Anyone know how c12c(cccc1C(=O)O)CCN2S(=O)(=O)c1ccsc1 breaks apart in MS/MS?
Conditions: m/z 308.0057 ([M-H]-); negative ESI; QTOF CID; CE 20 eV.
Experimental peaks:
<mass>264.016 146.959 200.054 162.953 82.996</mass>
<I>1.00 0.33 0.08 0.04 0.03</I>
<annotation>"C12H10NO2S2-" "C4H3O2S2-" "" "" "C4H3S-"</annotation>
